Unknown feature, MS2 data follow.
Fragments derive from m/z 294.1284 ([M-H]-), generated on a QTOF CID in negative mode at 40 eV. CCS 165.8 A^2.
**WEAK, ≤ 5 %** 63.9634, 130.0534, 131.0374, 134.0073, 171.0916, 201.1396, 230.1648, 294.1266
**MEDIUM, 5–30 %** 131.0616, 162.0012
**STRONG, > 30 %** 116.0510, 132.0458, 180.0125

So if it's [M-H]-, the molecule itself is 294.1284 + 1.0073 = 295.1357 Da.
Searched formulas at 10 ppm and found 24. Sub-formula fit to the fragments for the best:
C14H21N3O2S +0.8 ppm, 100%
C19H18FNO -5.3 ppm, 64%
C15H22NO3P +6.6 ppm, 72%
C14H18FN3O3 +8.3 ppm, 76%
C16H19F2NO2 -9.2 ppm, 67%
Second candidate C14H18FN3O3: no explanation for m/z 180.0125. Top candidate C14H21N3O2S: C8H6NO2S-.
Preferred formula C14H21N3O2S -- +0.8 ppm, RDBE 6, strongest fragment support.
Fragment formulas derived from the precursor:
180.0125 C8H6NO2S-, loss of C6H14N2
162.0012 C8H4NOS-, loss of C6H16N2O
116.0510 C8H6N-, loss of C6H14N2O2S
63.9634 O2S-, loss of C14H20N3
Verdict: CCC(CC)(CN)NS(=O)(=O)c1ccc(C#N)cc1C (formula C14H21N3O2S).
